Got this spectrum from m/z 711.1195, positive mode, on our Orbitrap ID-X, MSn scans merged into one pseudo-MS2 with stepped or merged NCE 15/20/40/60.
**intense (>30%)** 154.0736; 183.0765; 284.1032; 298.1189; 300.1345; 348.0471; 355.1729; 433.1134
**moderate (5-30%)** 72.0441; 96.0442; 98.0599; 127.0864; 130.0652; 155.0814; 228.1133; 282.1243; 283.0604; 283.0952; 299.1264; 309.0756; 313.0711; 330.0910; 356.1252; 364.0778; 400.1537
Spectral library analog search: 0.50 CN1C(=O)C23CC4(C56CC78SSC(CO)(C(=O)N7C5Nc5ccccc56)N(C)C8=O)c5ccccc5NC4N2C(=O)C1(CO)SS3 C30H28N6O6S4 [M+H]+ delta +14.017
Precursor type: [M+H]+
Mass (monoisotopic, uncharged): 710.1110
So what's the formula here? C31H30N6O6S4
Q: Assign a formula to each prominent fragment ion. 348.0471 C15H14N3O3S2+; 183.0765 C8H11N2O3+; 154.0736 C7H10N2O2+
What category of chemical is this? Pyrroloindoles
SMILES: CN1C(=O)C2(Cc3cn(C45CC67SSC(CO)(C(=O)N6C4Nc4ccccc45)N(C)C7=O)c4ccccc34)SSC1(CO)C(=O)N2C
Identify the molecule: Chetomin
Best-known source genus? Chaetomium
